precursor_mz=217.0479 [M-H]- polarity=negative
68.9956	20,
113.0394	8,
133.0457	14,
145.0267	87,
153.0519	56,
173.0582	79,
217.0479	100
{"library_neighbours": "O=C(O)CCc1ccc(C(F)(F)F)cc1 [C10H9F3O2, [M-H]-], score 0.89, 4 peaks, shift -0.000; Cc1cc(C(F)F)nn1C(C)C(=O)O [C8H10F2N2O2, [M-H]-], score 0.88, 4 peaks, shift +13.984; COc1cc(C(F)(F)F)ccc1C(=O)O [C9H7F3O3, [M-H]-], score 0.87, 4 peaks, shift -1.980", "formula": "C10H9F3O2", "rdbe": "5", "smiles": "CC(C(=O)O)c1ccc(C(F)(F)F)cc1", "instrument": "Orbitrap ID-X, MSn scans merged into one pseudo-MS2", "collision_energy": "NCE 20/30/40/60 merged"}
